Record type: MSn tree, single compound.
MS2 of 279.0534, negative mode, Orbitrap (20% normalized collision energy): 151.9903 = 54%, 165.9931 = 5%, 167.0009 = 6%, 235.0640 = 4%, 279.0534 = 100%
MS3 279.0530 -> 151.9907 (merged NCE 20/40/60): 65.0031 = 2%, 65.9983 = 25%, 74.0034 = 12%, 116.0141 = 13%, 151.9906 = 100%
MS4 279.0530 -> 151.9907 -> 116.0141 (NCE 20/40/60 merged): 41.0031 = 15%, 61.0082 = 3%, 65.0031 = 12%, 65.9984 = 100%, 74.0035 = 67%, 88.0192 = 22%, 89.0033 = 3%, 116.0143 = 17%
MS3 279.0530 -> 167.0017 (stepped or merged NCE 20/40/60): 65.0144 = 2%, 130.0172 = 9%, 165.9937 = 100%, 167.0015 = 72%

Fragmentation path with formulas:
C13H12ClN2O3- -(C6H9NO2)-> C7H3ClNO- -(ClH)-> C7H2NO-
C13H12ClN2O3- -(C6H8O2)-> C7H4ClN2O-
adduct: [M-H]-
formula: C13H13ClN2O3
smiles: O=C(O)C1CCN(c2noc3ccc(Cl)cc23)CC1
